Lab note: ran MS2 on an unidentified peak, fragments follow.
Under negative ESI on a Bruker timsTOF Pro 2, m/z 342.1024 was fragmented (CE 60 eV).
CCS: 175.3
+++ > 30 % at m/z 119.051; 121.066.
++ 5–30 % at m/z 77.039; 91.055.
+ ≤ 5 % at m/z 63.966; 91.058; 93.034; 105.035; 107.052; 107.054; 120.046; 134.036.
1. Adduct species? [M-H]-
2. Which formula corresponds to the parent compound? C15H21NO6S
3. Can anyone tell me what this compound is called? 1-[2-methoxy-5-(methoxymethyl)benzenesulfonyl]piperidine-2-carboxylic acid
4. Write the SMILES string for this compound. COCc1ccc(OC)c(S(=O)(=O)N2CCCCC2C(=O)O)c1
